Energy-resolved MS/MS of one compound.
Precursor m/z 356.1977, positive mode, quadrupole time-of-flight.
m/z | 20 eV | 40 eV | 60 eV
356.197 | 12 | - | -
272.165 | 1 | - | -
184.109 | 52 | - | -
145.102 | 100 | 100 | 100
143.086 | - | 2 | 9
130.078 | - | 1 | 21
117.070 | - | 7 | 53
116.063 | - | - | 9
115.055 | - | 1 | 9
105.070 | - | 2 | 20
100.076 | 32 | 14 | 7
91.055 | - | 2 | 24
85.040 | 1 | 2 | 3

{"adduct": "[M+H]+", "formula": "C20H25N3O3", "smiles": "COC1CC(c2nnc(C)o2)N(C(=O)C2(C)CCCc3ccccc32)C1"}
